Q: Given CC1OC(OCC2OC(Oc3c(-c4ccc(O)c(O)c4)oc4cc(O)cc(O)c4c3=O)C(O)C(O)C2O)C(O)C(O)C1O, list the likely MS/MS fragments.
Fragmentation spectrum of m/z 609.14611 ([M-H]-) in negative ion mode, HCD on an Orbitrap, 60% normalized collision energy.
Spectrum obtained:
x 271.02310 RelativeIntensity 1.00 annotation C14H7O6-; x 300.02542 RelativeIntensity 0.65 annotation C15H8O7-; x 255.02840 RelativeIntensity 0.43 annotation C14H7O5-; x 151.00333 RelativeIntensity 0.23 annotation C7H3O4-; x 243.02849 RelativeIntensity 0.16; x 178.99817 RelativeIntensity 0.07; x 301.03348 RelativeIntensity 0.07 annotation C15H9O7-; x 163.00295 RelativeIntensity 0.06 annotation C8H3O4-; x 254.02049 RelativeIntensity 0.05 annotation C14H6O5-; x 227.03378 RelativeIntensity 0.04; x 121.02896 RelativeIntensity 0.04 annotation C7H5O2-; x 107.01354 RelativeIntensity 0.03 annotation C6H3O2-; x 272.03265 RelativeIntensity 0.03 annotation C14H8O6-; x 245.04506 RelativeIntensity 0.03
